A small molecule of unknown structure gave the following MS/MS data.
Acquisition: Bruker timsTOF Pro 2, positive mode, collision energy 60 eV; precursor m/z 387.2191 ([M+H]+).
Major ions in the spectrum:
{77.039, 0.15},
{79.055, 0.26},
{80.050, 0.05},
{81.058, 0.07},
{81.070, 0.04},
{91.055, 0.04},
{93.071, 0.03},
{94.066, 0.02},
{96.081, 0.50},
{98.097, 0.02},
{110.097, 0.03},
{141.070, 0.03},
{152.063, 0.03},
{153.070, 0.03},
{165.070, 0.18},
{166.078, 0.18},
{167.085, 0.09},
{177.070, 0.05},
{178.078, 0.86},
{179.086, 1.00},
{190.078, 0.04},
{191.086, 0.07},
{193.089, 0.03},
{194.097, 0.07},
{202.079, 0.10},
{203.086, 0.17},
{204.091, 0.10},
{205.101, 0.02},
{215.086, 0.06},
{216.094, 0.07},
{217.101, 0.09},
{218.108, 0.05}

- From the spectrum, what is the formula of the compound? C24H26N4O
- SMILES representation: O=C(NCc1ccccc1-c1ccc(Cn2ccnc2)cc1)NC12CCCC1C2
